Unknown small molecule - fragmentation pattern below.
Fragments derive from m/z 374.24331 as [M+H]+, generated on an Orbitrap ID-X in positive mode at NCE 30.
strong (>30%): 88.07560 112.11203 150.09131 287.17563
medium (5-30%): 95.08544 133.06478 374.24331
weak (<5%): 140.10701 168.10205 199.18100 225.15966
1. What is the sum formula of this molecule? C21H31N3O3
2. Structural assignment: C1COCCN1C1(CNC(=O)NC2COc3ccccc3C2)CCCCC1
